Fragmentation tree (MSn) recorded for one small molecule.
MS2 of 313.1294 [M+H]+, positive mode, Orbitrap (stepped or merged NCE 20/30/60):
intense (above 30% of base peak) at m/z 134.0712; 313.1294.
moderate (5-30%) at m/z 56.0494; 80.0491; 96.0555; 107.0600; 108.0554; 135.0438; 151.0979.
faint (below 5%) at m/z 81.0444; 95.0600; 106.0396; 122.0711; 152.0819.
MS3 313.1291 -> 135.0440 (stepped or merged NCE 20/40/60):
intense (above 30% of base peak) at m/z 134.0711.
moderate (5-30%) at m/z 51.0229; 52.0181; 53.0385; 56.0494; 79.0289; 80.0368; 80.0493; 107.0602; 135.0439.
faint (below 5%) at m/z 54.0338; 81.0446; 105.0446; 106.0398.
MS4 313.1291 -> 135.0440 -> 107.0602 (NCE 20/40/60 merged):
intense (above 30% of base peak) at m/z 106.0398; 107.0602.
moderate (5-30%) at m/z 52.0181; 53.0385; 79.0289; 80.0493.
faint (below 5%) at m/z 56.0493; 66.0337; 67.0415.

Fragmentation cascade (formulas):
C16H17N4O3+ -(C8H10N4O)-> C8H7O2+
1. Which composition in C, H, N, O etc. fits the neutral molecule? C16H16N4O3
2. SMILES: C(=O)(Cc1ccc2c(c1)OCO2)N1CC(Nc2ccncn2)C1
